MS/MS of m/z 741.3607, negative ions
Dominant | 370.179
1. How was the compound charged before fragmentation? [2M-H]-
2. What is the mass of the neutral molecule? 371.1845
3. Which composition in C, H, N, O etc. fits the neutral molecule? C20H25N3O4
4. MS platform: Bruker timsTOF Pro 2
5. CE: 20 eV
6. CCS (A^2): 276.0
